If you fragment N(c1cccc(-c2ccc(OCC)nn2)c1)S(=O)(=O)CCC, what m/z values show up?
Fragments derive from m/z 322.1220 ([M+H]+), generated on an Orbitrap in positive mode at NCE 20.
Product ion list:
Big peaks, over 30%: 322.122 [C15H20N3O3S+]
Mid-size peaks, 5 to 30%: 215.105 [C12H13N3O+]; 294.091 [C13H16N3O3S+]
Small peaks, up to 5%: 187.074 [C10H9N3O+]
